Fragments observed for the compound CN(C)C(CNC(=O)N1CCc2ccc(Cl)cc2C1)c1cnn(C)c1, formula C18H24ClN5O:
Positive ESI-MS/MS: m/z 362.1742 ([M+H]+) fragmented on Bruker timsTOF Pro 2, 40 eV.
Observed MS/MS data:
<mz>194.0373</mz><i>100.0</i> = C10H9ClNO+
<mz>176.0265</mz><i>38.5</i> = C10H7ClN+
<mz>168.0578</mz><i>4.9</i> = C9H11ClN+
<mz>159.0681</mz><i>15.1</i>
<mz>158.0606</mz><i>2.6</i> = C10H8NO+
<mz>151.0313</mz><i>18.5</i> = C9H8Cl+
<mz>150.0667</mz><i>4.2</i> = C7H8N3O+
<mz>141.0568</mz><i>2.7</i> = C10H7N+
<mz>116.0620</mz><i>3.4</i> = C9H8+
<mz>115.0546</mz><i>3.3</i> = C9H7+
